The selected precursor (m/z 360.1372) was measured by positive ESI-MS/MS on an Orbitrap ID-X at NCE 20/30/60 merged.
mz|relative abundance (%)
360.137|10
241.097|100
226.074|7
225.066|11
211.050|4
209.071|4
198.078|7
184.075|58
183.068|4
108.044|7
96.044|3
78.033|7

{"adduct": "[M+H]+", "candidate_formulas": "C18H21N3O3S (-1.2 ppm), C19H14FN7 (+1.3 ppm), C9H23FN7O3PS (-1.5 ppm), C12H26ClN3O5S (+4.9 ppm), C18H18FN3O4 (+5.0 ppm); 40 CHNOPSFCl formulas within 5 ppm", "formula": "C18H21N3O3S", "precursor_ion": "C18H22N3O3S+", "fragments": "241.097 C14H13N2O2+, 225.066 C13H9N2O2+, 108.044 C6H6NO+", "groups": "amide; methoxy; benzene ring; pyridine", "smiles": "COc1cccnc1C(=O)Nc1cccc(CN=S2(=O)CCCC2)c1"}
